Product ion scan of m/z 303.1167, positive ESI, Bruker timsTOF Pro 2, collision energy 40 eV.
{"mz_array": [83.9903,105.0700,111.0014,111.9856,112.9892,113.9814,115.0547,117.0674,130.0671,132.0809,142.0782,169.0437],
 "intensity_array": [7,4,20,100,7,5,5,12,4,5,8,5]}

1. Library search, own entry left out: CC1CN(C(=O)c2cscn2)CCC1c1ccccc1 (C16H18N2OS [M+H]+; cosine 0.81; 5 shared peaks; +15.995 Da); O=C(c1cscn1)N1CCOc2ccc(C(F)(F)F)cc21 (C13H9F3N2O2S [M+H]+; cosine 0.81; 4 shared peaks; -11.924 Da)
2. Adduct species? [M+H]+
3. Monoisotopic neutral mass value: 302.1089
4. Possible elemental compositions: C16H18N2O2S (+1.7 ppm), C21H15FO (-4.2 ppm), C11H24FO4PS (-7.5 ppm), C18H16F2O2 (-8.0 ppm), C7H17F2N6O3P (+8.7 ppm); 49 CHNOPSFCl formulas within 10 ppm
5. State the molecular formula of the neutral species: C16H18N2O2S
6. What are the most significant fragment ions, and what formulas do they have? 169.0437 C7H9N2OS+; 142.0782 C11H10+; 132.0809 C9H10N+; 115.0547 C9H7+; 111.9856 C4H2NOS+; 111.0014 C4H3N2S+; 105.0700 C8H9+; 83.9903 C3H2NS+
7. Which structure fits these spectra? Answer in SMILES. Cc1ccccc1C1CN(C(=O)c2cscn2)C(C)CO1
8. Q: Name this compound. 5-methyl-2-(2-methylphenyl)-4-(1,3-thiazole-4-carbonyl)morpholine
